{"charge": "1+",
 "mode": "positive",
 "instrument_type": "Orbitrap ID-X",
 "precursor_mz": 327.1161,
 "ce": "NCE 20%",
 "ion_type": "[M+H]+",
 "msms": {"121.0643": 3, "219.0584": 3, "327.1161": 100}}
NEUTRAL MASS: 326.1089
FORMULA: C18H18N2O2S
PRECURSOR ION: C18H19N2O2S+
RDBE: 11
SMILES: COc1ccc(Nc2nc(Cc3cccc(OC)c3)cs2)cc1
